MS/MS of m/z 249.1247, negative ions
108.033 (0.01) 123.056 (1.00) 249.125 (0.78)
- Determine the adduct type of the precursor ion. [M-H]-
- What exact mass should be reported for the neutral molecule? 250.1317
- Elemental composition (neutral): C13H18N2O3
- What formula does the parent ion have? C13H17N2O3-
- Which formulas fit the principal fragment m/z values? 123.056 C6H7N2O-
- Any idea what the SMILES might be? Cc1ccc(NC(=O)C2CCCOC2C)c(O)n1
- MS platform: Bruker timsTOF Pro 2
- Which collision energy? 20/40/60 eV combined
- Collision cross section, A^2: 162.5
